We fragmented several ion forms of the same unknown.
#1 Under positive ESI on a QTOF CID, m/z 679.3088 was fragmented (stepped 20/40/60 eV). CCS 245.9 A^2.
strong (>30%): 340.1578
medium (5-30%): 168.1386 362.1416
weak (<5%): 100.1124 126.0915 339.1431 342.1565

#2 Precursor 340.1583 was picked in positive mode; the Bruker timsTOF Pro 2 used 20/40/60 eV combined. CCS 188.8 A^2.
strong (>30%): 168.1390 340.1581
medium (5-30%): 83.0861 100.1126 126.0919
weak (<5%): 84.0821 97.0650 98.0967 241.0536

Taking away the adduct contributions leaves 339.1508 from 679.3088 as [2M+H]+; 339.1510 from 340.1583 as [M+H]+.
Identify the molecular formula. C17H25NO4S
Annotate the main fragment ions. from the [2M+H]+ precursor, 340.1578 C17H26NO4S+; 168.1386 C10H18NO+; 100.1124 C6H14N+
Structural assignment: CC1CCN(C(=O)CCCOc2ccc(S(C)(=O)=O)cc2)CC1
